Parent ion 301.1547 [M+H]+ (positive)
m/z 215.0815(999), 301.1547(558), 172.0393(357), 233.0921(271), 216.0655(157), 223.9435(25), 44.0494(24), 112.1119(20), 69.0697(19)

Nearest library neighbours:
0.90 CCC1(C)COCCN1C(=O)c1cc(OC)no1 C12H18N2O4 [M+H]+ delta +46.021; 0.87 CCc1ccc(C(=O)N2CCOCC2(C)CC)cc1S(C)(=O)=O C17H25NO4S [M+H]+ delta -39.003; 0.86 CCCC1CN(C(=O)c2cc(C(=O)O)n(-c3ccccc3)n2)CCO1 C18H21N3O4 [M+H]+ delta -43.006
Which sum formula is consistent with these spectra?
C17H20N2O3
Annotate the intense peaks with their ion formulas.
233.0921 C12H13N2O3+, 216.0655 C12H10NO3+, 215.0815 C12H11N2O2+, 172.0393 C10H6NO2+
Propose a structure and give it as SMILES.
n1coc(-c2ccc(C(=O)N3CCOCC3(C)CC)cc2)c1
Which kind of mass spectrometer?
Orbitrap ID-X
CE:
NCE 15
